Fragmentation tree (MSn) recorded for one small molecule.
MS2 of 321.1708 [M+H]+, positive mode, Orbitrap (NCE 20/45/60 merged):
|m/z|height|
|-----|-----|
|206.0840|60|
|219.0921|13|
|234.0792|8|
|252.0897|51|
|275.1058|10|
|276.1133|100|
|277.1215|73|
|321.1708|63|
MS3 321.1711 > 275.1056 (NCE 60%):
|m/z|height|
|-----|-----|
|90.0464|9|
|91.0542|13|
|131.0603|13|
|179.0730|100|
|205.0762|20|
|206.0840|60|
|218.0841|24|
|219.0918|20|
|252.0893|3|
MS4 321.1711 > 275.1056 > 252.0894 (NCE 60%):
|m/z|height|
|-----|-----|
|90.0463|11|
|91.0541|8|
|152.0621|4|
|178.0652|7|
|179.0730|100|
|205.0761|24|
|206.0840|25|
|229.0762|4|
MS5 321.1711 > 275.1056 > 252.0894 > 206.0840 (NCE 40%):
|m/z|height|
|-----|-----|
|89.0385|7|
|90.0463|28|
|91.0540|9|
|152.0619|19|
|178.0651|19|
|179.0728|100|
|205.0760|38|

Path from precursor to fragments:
C19H21N4O+ -(C2H8N)-> C17H13N3O+
Question: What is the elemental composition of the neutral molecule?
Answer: C19H20N4O
Question: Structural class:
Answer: Organoheterocyclic compounds > Benzimidazoles > Phenylbenzimidazoles
Question: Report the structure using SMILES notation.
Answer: O=C1NCCn2c(-c3ccc(CN(C)C)cc3)nc3cccc1c32
